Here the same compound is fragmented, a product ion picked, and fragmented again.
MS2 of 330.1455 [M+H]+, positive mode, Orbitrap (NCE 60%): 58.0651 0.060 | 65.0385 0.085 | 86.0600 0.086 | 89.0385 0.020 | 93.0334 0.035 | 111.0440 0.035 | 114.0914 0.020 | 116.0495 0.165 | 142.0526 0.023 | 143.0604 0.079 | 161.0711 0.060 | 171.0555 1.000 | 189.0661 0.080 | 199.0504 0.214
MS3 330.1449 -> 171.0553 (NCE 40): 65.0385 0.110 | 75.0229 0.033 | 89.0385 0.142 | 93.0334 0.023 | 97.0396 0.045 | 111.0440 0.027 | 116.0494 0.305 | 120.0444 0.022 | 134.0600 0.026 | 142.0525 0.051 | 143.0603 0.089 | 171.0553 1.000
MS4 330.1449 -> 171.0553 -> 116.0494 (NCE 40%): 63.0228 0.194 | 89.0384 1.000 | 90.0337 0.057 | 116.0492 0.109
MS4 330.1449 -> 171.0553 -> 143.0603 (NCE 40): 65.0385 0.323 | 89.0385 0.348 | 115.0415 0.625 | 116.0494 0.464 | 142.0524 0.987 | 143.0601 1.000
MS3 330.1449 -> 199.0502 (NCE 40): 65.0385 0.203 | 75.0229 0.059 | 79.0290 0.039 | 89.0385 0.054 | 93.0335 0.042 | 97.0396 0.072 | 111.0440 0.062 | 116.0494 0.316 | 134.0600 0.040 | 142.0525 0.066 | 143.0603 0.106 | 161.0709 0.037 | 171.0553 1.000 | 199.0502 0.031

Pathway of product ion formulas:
C17H20N3O4+ -(C7H13NO3)-> C10H7N2O+ -(C2HNO)-> C8H6N+
C17H20N3O4+ -(C7H13NO3)-> C10H7N2O+ -(CO)-> C9H7N2+
C17H20N3O4+ -(C6H13NO2)-> C11H7N2O2+
Elemental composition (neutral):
C17H19N3O4
Top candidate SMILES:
O=C(c1cccc(Oc2cnccn2)c1)N1CCOCC1CCO
